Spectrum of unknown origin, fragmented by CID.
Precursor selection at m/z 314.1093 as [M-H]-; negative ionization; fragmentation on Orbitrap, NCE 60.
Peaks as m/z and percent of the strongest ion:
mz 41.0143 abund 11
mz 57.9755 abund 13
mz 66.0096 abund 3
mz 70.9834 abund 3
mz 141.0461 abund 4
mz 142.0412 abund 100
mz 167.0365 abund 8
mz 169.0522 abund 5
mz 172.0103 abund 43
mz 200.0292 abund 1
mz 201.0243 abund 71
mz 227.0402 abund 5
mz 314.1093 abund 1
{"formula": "C15H17N5OS", "smiles": "c1ccc2c(c1)[nH]c1nc(SCCN3CCOCC3)nnc12", "name": "3-[(2-morpholin-4-ylethyl)thio]-5H-[1,2,4]triazino[5,6-b]indole"}
